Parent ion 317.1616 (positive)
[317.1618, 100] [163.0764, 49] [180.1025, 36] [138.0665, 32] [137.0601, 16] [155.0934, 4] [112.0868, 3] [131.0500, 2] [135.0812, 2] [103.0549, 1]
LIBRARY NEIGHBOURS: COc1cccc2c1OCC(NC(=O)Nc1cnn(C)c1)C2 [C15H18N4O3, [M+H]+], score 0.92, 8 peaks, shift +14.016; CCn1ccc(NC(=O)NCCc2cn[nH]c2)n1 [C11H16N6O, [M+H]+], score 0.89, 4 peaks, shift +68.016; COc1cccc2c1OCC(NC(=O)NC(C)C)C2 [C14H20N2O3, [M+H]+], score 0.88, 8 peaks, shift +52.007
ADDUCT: [M+H]+
FORMULA: C16H20N4O3
FRAGMENTS: 180.1025 C10H14NO2+; 163.0764 C10H11O2+; 138.0665 C6H8N3O+
SMILES: CCn1cc(NC(=O)NC2COc3c(cccc3OC)C2)cn1
INSTRUMENT: Bruker timsTOF Pro 2
COLLISION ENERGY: 20 eV
